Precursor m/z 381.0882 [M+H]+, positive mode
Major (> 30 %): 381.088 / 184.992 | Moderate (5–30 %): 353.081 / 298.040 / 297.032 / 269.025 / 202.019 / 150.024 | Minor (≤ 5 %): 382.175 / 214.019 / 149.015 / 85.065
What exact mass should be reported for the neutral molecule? 380.0807. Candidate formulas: C17H18Cl2N4O2 (+0.6 ppm), C9H22Cl2N6O4S (+2.4 ppm), C21H9FN6O (-3.3 ppm), C10H14F2N8O4S (-4.6 ppm), C13H22ClN4O3PS (-7.8 ppm); 177 CHNOPSFCl formulas within 10 ppm. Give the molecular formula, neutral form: C17H18Cl2N4O2. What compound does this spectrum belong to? N-[1-(2,6-dichlorophenyl)cyclopropyl]-1-[(3-methyloxetan-3-yl)methyl]-1H-1,2,3-triazole-4-carboxamide. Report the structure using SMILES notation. C(=O)(NC1(c2c(Cl)cccc2Cl)CC1)c1cn(CC2(C)COC2)nn1. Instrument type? Bruker timsTOF Pro 2. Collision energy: 20 eV. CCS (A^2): 272.6.
